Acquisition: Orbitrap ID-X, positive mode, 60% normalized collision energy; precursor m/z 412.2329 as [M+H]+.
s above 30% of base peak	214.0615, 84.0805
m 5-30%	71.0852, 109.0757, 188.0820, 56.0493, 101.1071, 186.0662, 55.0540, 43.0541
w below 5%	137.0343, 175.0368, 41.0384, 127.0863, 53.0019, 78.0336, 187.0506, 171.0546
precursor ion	C22H30N5O3+
fragments	214.0615 C11H8N3O2+; 84.0805 C5H10N+; 71.0852 C5H11+
diagnostic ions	84.0805 = tetrahydropyridinium (piperidine type)
formula	C22H29N5O3
smiles	c1(NC(=O)NC2CCN(C(=O)C(CC)CC)CC2)ccc(Oc2cccnc2)nc1
